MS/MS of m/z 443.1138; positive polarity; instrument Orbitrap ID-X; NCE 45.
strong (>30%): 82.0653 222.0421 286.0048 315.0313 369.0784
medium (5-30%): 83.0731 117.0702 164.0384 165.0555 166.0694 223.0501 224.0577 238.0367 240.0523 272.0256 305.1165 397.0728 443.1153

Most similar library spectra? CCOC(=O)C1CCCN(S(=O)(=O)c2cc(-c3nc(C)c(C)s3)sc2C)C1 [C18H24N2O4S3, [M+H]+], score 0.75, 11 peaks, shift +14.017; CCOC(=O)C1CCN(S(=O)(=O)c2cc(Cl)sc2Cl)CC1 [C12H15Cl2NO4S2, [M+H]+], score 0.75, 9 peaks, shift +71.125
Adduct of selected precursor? [M+H]+
Give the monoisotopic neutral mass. 442.1055
Proposed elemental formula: C19H26N2O4S3
The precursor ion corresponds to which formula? C19H27N2O4S3+
What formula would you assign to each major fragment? 397.0728 C17H21N2O3S3+, 369.0784 C16H21N2O2S3+, 224.0577 C11H14NS2+, 222.0421 C11H12NS2+, 164.0384 C5H10NO3S+, 83.0731 C5H9N+, 82.0653 C5H8N+
Detected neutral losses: C2H6O (ethanol) to 397.0728
Structure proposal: CCOC(=O)C1CCN(S(=O)(=O)c2cc(-c3nc(C(C)(C)C)cs3)cs2)CC1
Name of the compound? ETHYL 1-{[4-(4-TERT-BUTYL-1,3-THIAZOL-2-YL)THIOPHEN-2-YL]SULFONYL}PIPERIDINE-4-CARBOXYLATE
